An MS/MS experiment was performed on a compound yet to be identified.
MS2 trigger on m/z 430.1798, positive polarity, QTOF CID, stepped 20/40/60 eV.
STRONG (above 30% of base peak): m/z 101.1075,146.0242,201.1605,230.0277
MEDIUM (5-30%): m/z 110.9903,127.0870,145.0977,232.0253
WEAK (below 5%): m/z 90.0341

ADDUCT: [M+H]+
FORMULA: C22H27N3O4S
SMILES: CC(C)COC(=O)N1CCCN(C(=O)c2ccccc2NC(=O)c2cccs2)CC1
